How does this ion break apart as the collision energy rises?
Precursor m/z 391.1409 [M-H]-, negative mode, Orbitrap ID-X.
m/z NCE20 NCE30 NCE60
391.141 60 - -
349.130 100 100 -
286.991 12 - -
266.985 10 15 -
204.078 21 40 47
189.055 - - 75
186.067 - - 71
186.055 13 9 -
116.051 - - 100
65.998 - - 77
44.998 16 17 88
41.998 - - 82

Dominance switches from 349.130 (C19H17N4O3-) to 116.051 (C8H6N-) across the collision energy range.
formula: C21H20N4O4
smiles: COc1ccccc1NC(=O)Cc1noc(C2Cc3ccccc3N2C(C)=O)n1
